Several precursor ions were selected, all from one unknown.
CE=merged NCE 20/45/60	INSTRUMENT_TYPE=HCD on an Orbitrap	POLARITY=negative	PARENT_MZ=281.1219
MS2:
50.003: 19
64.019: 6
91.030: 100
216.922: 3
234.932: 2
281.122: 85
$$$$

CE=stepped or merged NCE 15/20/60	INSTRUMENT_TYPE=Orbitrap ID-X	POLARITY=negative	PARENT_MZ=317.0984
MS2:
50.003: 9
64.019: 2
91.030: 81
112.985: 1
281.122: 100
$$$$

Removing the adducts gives 282.1292 from 281.1219 as [M-H]-; 282.1290 from 317.0984 as [M+Cl]-.
Which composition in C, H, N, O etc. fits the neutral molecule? C13H16F2N4O. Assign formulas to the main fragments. from the [M-H]- precursor, 91.030 C5H3N2-; 64.019 C4H2N-; 50.003 C3N-. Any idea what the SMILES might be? N#Cc1ccc(C(=O)NC2CCN(CC(F)F)CC2)[nH]1.
